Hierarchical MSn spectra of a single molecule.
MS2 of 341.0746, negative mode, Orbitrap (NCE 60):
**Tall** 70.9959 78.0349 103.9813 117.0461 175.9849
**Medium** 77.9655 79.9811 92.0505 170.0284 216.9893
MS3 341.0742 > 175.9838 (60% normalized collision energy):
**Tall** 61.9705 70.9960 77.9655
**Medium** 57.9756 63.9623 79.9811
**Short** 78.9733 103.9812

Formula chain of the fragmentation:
C13H17N4O3S2- -(C8H11N3O)-> C5H6NO2S2-
Adduct	[M-H]-
Formula	C13H18N4O3S2
Smiles	NS(=O)(=O)c1cc(C)c(C(=O)NCCCn2ccnc2C)s1
